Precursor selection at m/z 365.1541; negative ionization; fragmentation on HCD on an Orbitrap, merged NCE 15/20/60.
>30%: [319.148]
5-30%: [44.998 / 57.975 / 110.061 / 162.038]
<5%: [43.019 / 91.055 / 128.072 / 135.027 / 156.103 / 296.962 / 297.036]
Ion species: [M+HCOO]-. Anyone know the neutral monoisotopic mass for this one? 320.1558. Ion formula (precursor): C18H25N2O4S-. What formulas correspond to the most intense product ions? 319.148 C17H23N2O2S-; 57.975 CNS-; 44.998 CHO2-. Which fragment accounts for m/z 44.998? CHO2-. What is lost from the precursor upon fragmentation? CH2O2 (formic acid from the adduct) to 319.148. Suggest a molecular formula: C17H24N2O2S. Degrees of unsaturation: 7. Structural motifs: ester; benzene ring; piperidine. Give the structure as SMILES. CCOC(=O)C1CCN(C(=S)NCCc2ccccc2)CC1.
